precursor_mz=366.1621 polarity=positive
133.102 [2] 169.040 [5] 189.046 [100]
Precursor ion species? [M+H]+. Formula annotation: C21H20FN3O2. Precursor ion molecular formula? C21H21FN3O2+. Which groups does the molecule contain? amide, benzene ring, pyridine, aryl fluoride. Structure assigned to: N-[2-(4-ethylphenyl)ethyl]-N'-(8-fluoroquinolin-3-yl)ethanediamide. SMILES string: CCc1ccc(CCNC(=O)C(=O)Nc2cnc3c(F)cccc3c2)cc1. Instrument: Bruker timsTOF Pro 2. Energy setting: 40 eV. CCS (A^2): 198.8.
